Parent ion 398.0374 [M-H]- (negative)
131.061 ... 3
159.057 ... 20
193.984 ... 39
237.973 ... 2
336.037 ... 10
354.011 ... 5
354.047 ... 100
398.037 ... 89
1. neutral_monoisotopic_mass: 399.0444
2. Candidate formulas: C19H14ClN3O3S (+0.6 ppm), C9H20ClFN3O7PS (+3.7 ppm), C10H10F4N7O4P (-5.3 ppm), C9H17ClF2N3O8P (+9.3 ppm); 213 CHNOPSFCl formulas within 10 ppm
3. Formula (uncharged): C19H14ClN3O3S
4. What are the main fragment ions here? 354.047 C18H13ClN3OS-; 354.011 C17H9ClN3O2S-; 336.037 C18H11ClN3S-; 193.984 C9H5ClNS-; 159.057 C9H7N2O-
5. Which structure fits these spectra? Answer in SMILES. O=C(Nc1ccccc1N1CCOC1=O)c1csc(-c2cccc(Cl)c2)n1
6. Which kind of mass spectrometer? Bruker timsTOF Pro 2
7. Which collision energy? 20 eV
8. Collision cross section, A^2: 194.3
